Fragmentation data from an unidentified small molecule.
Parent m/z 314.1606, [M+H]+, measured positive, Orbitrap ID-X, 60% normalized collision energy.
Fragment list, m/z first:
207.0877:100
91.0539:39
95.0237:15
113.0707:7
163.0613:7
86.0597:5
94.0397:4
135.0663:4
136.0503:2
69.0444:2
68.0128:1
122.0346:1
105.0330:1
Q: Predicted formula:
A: C16H19N5O2
Q: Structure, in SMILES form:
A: Nc1nc(N2CCOCC2)ncc1C(=O)NCc1ccccc1
Q: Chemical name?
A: 4-AMINO-N-BENZYL-2-(MORPHOLIN-4-YL)PYRIMIDINE-5-CARBOXAMIDE
